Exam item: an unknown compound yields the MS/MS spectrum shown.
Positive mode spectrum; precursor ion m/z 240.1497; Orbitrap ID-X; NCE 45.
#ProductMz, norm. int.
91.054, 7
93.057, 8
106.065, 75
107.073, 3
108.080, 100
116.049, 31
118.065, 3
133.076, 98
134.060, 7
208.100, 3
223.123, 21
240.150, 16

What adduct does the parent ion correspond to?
[M+H]+
Best-matching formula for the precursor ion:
C15H18N3+
Neutral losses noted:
H3N (ammonia) to 223.123
What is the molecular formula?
C15H17N3
DBE:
9
What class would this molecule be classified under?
Benzenoids > Benzene and substituted derivatives > Toluenes
Detected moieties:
aniline nitrogen, guanidine, benzene ring
Propose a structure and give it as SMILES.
C(N)(=Nc1ccccc1C)Nc1ccccc1C
Putative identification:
1,3-Di-o-tolylguanidine
